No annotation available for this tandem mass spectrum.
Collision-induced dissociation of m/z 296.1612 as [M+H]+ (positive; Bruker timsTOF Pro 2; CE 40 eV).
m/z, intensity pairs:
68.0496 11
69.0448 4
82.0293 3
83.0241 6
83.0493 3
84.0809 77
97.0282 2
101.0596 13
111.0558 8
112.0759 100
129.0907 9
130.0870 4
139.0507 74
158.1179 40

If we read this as [M+H]+, the neutral should be 296.1612 - 1.0073 = 295.1539 Da.
Candidates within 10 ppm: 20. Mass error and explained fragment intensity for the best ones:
C14H21N3O4 +2.4 ppm, 100%
C8H22N7O3P +5.9 ppm, 79%
C9H19F2N7O2 -9.8 ppm, 79%
C14H21N3O4 is favoured by the fragmentation data (+2.4 ppm; RDBE 6).
How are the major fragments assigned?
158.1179 C8H16NO2+, loss of C6H6N2O2
139.0507 C6H7N2O2+, loss of C8H15NO2
129.0907 C7H13O2+, loss of C7H9N3O2
112.0759 C6H10NO+, loss of C8H12N2O3
101.0596 C5H9O2+, loss of C9H13N3O2
84.0809 C5H10N+, loss of C9H12N2O4; tetrahydropyridinium (piperidine type)
68.0496 C4H6N+, loss of C10H16N2O4
Substructure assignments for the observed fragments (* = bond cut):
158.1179 *N1CCCC(C(=O)OCC)C1
139.0507 *C(=O)CCc1nc(C)no1
84.0809 *C1CCCN(*)C1
All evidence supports C14H21N3O4 with the connectivity CCOC(=O)C1CCCN(C(=O)CCc2nc(C)no2)C1.
